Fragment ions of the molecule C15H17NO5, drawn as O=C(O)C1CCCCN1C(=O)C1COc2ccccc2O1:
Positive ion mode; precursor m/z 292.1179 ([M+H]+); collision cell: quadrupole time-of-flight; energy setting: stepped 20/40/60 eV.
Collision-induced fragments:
mz 77.0388 intensity 8, mz 79.0547 intensity 4, mz 81.0335 intensity 6, mz 84.0813 intensity 49, mz 107.0498 intensity 15, mz 109.0292 intensity 5, mz 110.0970 intensity 7, mz 130.0870 intensity 27
mz 135.0449 intensity 91, mz 155.0952 intensity 4, mz 218.1187 intensity 20, mz 246.1132 intensity 100, mz 264.1240 intensity 7, mz 274.1076 intensity 7, mz 292.1185 intensity 27
